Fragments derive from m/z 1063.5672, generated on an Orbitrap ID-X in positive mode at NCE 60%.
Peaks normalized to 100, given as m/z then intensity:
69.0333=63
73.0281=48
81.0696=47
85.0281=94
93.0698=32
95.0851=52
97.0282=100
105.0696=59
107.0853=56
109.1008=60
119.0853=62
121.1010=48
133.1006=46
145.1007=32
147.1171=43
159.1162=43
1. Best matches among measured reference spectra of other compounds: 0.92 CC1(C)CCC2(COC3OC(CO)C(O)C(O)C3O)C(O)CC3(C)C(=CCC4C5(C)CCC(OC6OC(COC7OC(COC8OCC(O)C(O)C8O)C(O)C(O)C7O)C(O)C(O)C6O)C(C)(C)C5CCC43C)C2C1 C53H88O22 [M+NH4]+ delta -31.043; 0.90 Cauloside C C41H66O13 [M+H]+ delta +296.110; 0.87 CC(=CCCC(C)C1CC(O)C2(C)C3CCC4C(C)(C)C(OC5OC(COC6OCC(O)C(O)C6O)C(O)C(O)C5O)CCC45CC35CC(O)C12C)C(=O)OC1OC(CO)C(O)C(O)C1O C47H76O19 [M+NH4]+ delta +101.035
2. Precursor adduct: [M+H]+
3. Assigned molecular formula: C52H86O22
4. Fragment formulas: 97.0282 C5H5O2+, 85.0281 C4H5O2+, 81.0696 C6H9+, 73.0281 C3H5O2+, 69.0333 C4H5O+
5. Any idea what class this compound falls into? Lipids and lipid-like molecules > Prenol lipids > Triterpenoids
6. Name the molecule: desglucoanagalloside B
7. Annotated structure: CC1(C)CCC23COC4(CCC5C6(C)CCC(OC7OCC(OC8OC(CO)C(O)C(O)C8OC8OCC(O)C(O)C8O)C(O)C7OC7OC(CO)C(O)C(O)C7O)C(C)(CO)C6CCC5(C)C4(C)CC2O)C3C1
